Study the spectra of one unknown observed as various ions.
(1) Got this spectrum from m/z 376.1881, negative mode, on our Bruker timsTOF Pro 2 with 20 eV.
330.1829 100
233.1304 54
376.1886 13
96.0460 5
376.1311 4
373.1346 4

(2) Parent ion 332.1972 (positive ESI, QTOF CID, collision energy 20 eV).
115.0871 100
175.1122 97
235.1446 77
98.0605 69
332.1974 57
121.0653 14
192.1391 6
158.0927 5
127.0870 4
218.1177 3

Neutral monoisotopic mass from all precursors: 331.1899 from 376.1881 as [M+HCOO]-, 331.1899 from 332.1972 as [M+H]+.
- Which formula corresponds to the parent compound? C18H25N3O3
- Which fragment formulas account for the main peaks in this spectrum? from the [M+HCOO]- precursor, 330.1829 C18H24N3O3-, 233.1304 C13H17N2O2-, 96.0460 C5H6NO-
- Propose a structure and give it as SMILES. COc1ccc(C2(CNC(=O)NC3CC(=O)N(C)C3)CCC2)cc1
- Name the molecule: 3-{[1-(4-methoxyphenyl)cyclobutyl]methyl}-1-[(3S)-1-methyl-5-oxopyrrolidin-3-yl]urea
